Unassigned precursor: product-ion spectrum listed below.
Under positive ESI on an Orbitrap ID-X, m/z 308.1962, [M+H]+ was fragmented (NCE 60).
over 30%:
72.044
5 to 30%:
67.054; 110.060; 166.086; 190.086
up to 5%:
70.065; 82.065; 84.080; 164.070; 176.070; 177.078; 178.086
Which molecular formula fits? C16H25N3O3. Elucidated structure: COc1cc(NC2CCCN(C(=O)N(C)C)C2)cc(OC)c1.
